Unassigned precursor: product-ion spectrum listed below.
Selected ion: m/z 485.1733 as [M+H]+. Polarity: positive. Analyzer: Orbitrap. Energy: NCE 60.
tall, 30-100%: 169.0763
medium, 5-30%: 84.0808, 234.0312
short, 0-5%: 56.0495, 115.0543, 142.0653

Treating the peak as [M+H]+ leaves a neutral of 485.1733 - 1.0073 = 484.1660 Da.
182 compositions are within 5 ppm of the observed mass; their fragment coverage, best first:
C26H21FN6O3 +0.2 ppm, 100%
C23H26Cl2N8 +0.6 ppm, 100%
C24H23F3N6S +0.7 ppm, 100%
C27H25N4O3P -0.8 ppm, 100%
Fragment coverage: C24H23F3N6S equals C23H26Cl2N8. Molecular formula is C24H23F3N6S (+0.7 ppm, RDBE 15).
Product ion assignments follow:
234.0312 C8H7F3N3S+, loss of C16H17N3
169.0763 C11H9N2+, loss of C13H15F3N4S
142.0653 C10H8N+, loss of C14H16F3N5S
115.0543 C9H7+, loss of C15H17F3N6S
84.0808 C5H10N+, loss of C19H14F3N5S; tetrahydropyridinium (piperidine type)
This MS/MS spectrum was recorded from Cc1c(CN2CCC(Nc3ncnc4sc(CC(F)(F)F)cc34)CC2)ccc2[nH]c(C#N)cc12, which has the formula C24H23F3N6S.
